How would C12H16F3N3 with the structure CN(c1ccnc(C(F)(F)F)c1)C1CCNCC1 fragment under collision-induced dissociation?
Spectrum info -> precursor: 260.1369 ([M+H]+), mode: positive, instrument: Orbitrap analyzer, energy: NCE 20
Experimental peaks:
260.1370/17
177.0634/68
84.0807/100
56.0494/8
55.0542/4
